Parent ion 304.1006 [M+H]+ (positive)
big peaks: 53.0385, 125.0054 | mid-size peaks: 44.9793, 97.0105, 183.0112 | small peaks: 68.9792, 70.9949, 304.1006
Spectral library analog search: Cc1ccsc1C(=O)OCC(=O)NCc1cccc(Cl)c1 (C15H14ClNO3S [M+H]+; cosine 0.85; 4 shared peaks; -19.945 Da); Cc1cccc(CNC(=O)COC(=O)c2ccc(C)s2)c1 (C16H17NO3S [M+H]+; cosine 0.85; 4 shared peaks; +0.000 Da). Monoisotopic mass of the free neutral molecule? 303.0929. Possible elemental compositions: C9H17N7OS2 (-0.9 ppm), C16H17NO3S (+1.3 ppm), C11H12F3N5O2 (-3.3 ppm), C11H18ClN5OS (+4.2 ppm), C10H18N5O2PS (+4.8 ppm); 22 CHNOPSFCl formulas within 5 ppm. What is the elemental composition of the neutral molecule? C16H17NO3S. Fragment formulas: 183.0112 C8H7O3S+, 125.0054 C6H5OS+, 97.0105 C5H5S+. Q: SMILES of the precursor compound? Cc1ccc(C(=O)OCC(=O)NCCc2ccccc2)s1. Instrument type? Orbitrap ID-X, MSn scans merged into one pseudo-MS2. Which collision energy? stepped or merged NCE 15/20/40/60.
